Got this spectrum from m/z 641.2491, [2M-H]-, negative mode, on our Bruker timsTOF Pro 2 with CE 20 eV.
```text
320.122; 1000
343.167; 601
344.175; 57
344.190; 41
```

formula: C16H17F2N3O2
